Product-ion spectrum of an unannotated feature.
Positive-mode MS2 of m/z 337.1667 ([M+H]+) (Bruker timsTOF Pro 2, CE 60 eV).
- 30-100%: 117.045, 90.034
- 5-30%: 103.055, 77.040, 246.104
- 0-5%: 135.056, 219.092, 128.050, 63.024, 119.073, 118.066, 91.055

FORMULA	C19H20N4O2
GROUPS	amide; nitrile; benzene ring; pyridine
SMILES	Cc1nc(C(=O)NC(Cc2ccccc2)C(=O)N(C)C)ccc1C#N
